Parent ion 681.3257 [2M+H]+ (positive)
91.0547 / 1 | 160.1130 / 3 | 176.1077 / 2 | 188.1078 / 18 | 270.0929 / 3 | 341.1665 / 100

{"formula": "C20H21FN2O2", "groups": "amide; benzene ring; pyrrolidine; aryl fluoride", "smiles": "O=C(Cc1ccccc1F)NCc1ccc(C(=O)N2CCCC2)cc1", "instrument": "Bruker timsTOF Pro 2", "collision_energy": "20/40/60 eV combined", "ccs": "249.6"}
